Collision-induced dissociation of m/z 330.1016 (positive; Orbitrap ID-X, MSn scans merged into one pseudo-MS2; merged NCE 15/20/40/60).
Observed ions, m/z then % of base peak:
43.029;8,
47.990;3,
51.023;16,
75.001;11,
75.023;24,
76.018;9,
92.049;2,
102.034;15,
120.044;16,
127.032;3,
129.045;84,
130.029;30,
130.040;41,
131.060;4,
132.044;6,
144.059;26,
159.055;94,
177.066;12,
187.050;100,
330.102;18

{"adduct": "[M+H]+", "formula": "C15H15N5O2S", "smiles": "CCCc1nnc(NC(=O)Cn2cnc3ccccc3c2=O)s1"}
